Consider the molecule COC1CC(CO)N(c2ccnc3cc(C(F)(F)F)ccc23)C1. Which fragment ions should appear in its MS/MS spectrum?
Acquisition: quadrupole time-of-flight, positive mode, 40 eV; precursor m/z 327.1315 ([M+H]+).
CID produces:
169.077:3 197.046:6 198.053:7 211.061:14 212.063:11 213.064:12 214.048:5 224.058:6 225.064:29 237.064:47 239.079:29 241.071:2 251.079:22 253.058:3 254.068:8 255.073:5 265.094:3 269.090:100 295.106:10 327.132:57
